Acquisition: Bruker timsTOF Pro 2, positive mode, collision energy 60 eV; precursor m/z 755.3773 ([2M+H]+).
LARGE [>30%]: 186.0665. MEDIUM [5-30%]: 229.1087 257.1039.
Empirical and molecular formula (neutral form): C21H23N5O2. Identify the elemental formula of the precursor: C42H47N10O4+. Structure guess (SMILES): Cc1cccc(NC(=O)CN(C)C(=O)c2ccc(Cn3cncn3)cc2)c1C.
